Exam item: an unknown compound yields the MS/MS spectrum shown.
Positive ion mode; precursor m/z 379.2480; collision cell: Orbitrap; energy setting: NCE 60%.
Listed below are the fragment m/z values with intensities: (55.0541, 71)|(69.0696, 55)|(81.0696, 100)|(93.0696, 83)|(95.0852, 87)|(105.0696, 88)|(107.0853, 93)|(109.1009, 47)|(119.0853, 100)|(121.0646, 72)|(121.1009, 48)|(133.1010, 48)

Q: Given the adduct [M+H]+, what is the neutral mass? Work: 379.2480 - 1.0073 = 378.2407 Da.
Searched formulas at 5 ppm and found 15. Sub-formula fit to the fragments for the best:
C22H34O5 +0.3 ppm, 100%
C13H28F2N10O -2.2 ppm, 100%
C23H30N4O -3.3 ppm, 100%
Tied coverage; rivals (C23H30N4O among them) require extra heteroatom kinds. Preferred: C22H34O5, +0.3 ppm, RDBE 6.
Proposed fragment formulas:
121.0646 C8H9O+, loss of C14H26O4
119.0853 C9H11+, loss of C13H24O5
107.0853 C8H11+, loss of C14H24O5
105.0696 C8H9+, loss of C14H26O5
95.0852 C7H11+, loss of C15H24O5
93.0696 C7H9+, loss of C15H26O5
81.0696 C6H9+, loss of C16H26O5
Compound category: Lipids and lipid-like molecules > Prenol lipids > Diterpenoids
Answer: C22H34O5, CC(=O)OCC1=CC(=O)CC2C1(C)CCC(C)C2(C)CCC(C)CC(=O)O
